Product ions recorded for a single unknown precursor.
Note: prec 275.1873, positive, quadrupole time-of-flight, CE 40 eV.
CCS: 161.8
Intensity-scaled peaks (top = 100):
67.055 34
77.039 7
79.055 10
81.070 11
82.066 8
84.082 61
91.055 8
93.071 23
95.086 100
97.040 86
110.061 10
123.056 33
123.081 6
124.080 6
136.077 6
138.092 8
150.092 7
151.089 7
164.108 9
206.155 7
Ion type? [M+H]+
List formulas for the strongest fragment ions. 95.086 C7H11+, 93.071 C7H9+, 84.082 C5H10N+, 81.070 C6H9+, 67.055 C5H7+
m/z 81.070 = C6H9+
Neutral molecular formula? C15H22N4O
Hydrogen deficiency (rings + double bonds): 7
Substructure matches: amide, piperidine
Compound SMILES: O=C(C(C1CC1)C1CC1)N1CCC(n2ccnn2)CC1
